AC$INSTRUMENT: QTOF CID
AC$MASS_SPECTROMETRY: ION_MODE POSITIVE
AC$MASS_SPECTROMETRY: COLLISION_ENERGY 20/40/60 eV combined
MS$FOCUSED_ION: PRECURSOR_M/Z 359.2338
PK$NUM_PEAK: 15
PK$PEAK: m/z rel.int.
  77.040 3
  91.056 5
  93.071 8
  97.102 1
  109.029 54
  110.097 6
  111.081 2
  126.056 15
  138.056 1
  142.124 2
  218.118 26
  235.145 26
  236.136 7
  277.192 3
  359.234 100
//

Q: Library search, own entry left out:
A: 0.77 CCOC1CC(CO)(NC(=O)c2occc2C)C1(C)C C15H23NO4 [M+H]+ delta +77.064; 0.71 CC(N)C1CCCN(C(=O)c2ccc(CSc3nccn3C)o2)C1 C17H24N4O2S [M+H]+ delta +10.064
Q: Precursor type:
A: [M+H]+
Q: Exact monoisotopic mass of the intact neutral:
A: 358.2256
Q: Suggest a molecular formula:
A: C21H30N2O3
Q: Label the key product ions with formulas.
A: 235.145 C13H19N2O2+, 218.118 C13H16NO2+, 109.029 C6H5O2+
Q: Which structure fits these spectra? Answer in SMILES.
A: CCC1(C)CC(C(=O)NC23CCCC2N(C(=O)c2cc(C)co2)CC3)C1
